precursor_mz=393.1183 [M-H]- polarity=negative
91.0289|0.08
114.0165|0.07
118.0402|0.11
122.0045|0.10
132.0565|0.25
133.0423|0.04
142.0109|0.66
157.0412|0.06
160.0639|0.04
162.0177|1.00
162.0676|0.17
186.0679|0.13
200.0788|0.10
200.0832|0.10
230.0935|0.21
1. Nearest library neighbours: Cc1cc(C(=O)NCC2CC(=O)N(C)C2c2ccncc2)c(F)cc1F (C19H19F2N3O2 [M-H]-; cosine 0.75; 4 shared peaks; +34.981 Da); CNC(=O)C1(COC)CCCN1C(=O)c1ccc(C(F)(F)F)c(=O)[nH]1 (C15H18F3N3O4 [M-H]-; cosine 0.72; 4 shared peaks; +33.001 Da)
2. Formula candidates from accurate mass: C18H17F3N4O3 (+0.8 ppm), C20H23FO5S (+1.4 ppm), C14H27N4O3PS2 (-1.6 ppm); 161 CHNOPSFCl formulas within 10 ppm
3. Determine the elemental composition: C18H17F3N4O3
4. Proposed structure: O=C(NCCOc1ncccc1C(F)(F)F)c1ccnc(NC(=O)C2CC2)c1
5. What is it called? 2-cyclopropaneamido-N-(2-{[3-(trifluoromethyl)pyridin-2-yl]oxy}ethyl)pyridine-4-carboxamide
6. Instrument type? Bruker timsTOF Pro 2
7. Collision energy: 60 eV
8. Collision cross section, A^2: 200.1
